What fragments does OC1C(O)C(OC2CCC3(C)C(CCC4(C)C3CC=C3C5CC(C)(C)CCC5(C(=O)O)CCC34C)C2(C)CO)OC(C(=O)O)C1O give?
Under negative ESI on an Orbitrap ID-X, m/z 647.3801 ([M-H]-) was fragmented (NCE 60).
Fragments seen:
57.0342, 20
59.0135, 21
71.0135, 35
72.9928, 9
75.0084, 86
85.0291, 100
87.0084, 14
99.0084, 14
113.0241, 53
471.3472, 13
